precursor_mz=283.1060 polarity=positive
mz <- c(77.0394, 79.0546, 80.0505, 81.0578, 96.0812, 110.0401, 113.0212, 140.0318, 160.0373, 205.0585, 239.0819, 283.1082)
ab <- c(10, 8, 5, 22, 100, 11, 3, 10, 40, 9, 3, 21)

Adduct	[M+H-NH3]+
Formula	C14H16F3N3O
Fragments	239.0819 C12H10F3N2+, 160.0373 C7H5F3N+, 110.0401 C6H5FN+, 96.0812 C6H10N+, 81.0578 C5H7N+, 79.0546 C6H7+
Rdbe	7
Name	N-{1-aminospiro[2.3]hexan-5-yl}-2-[6-(trifluoromethyl)pyridin-2-yl]acetamide
Smiles	NC1CC12CC(NC(=O)Cc1cccc(C(F)(F)F)n1)C2
Instrument	Bruker timsTOF Pro 2
Collision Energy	20/40/60 eV combined
Ccs	156.6
